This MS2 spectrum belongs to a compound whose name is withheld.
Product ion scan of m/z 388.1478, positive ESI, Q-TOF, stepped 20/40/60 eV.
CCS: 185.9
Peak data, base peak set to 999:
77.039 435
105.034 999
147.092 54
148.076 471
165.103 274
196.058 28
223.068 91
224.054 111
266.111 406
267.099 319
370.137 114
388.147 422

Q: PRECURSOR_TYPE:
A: [M+H]+
Q: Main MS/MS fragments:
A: 370.137 C20H18F2N3O2+; 266.111 C13H14F2N3O+; 223.068 C11H9F2N2O+; 77.039 C6H5+
Q: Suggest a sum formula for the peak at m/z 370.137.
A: C20H18F2N3O2+
Q: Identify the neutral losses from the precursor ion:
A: H2O (water) to 370.137
Q: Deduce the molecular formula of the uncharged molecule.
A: C20H19F2N3O3
Q: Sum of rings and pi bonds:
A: 12
Q: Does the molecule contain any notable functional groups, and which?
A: amide, lactam, benzene ring, aryl fluoride
Q: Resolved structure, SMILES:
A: O=C(NCCNC(=O)C1CCN(c2ccc(F)c(F)c2)C1=O)c1ccccc1
